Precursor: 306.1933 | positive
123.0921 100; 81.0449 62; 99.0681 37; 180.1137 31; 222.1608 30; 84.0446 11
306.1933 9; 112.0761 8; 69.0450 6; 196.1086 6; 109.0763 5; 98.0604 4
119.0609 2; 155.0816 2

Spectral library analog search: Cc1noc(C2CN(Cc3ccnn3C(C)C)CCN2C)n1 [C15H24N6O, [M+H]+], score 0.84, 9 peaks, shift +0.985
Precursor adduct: [M+H]+
Candidate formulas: C13H28N3O3P (-2.6 ppm), C15H23N5O2 (+2.8 ppm), C14H28ClN3O2 (-3.2 ppm), C10H23F4N5O (+7.0 ppm), C12H27N5O2S (-8.3 ppm); 11 CHNOPSFCl formulas within 10 ppm
Write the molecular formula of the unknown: C15H23N5O2
Neutral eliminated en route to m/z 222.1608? C3H4N2O
Proposed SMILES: Cc1noc(C2C(C)OCCN2Cc2ccnn2C(C)C)n1
Instrument: Bruker timsTOF Pro 2
CE: stepped 20/40/60 eV
CCS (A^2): 167.3
